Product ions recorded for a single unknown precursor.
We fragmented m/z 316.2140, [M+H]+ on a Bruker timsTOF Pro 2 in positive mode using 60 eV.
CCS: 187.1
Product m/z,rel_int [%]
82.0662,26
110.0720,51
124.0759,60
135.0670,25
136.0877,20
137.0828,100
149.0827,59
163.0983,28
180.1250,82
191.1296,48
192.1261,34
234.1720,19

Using [M+H]+, the arithmetic 316.2140 - 1.0073 gives 315.2067 Da for M.
10 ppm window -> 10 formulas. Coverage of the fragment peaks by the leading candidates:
C14H26FN5O2 -1.0 ppm, 68%
C17H25N5O +2.6 ppm, 100%
C15H30N3O2P -2.7 ppm, 95%
C16H30ClN3O -3.2 ppm, 67%
C16H29NO5 +6.8 ppm, 94%
Fragment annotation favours C17H25N5O, with a +2.6 ppm error and RDBE of 8.
Reading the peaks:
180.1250 C8H14N5+, loss of C9H12O
149.0827 C7H9N4+, loss of C10H17NO
137.0828 C6H9N4+, loss of C11H17NO
124.0759 C7H10NO+, loss of C10H16N4
110.0720 C5H8N3+, loss of C12H18N2O
Q: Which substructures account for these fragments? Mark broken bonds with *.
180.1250 *Nc1cc(N2CCN(*)CC2)ncn1
110.0720 *CNc1cc(*)ncn1
This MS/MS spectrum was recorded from O=C(C1CCC1)N1CCN(c2cc(NCC3CC3)ncn2)CC1, which has the formula C17H25N5O.
